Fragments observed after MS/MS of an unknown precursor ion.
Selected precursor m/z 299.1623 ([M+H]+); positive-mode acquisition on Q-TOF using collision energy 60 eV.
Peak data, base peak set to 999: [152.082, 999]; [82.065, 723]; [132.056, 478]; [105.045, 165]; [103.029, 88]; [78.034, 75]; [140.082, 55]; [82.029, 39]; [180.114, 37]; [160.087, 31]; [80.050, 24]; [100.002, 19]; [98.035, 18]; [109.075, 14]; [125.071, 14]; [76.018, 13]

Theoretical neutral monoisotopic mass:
298.1542
Proposed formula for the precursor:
C15H19N6O+
Which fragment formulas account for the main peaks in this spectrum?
180.114 C9H14N3O+, 160.087 C9H10N3+, 152.082 C7H10N3O+, 140.082 C6H10N3O+, 132.056 C7H6N3+, 105.045 C6H5N2+, 103.029 C6H3N2+, 78.034 C5H4N+
Annotate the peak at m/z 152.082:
C7H10N3O+
Neutral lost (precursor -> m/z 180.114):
C6H5N3
So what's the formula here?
C15H18N6O
double_bond_equivalents:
10
Substructure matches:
aniline nitrogen, nitrile, pyridine
Structural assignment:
N#Cc1cccnc1NCCCn1nc2n(c1=O)CCCC2
